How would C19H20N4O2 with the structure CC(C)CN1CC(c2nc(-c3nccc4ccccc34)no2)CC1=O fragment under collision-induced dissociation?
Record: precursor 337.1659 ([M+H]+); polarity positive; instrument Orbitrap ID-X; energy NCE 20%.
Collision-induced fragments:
337.166;100(C19H21N4O2+) 170.071;18(C10H8N3+) 140.107;2(C8H14NO+)
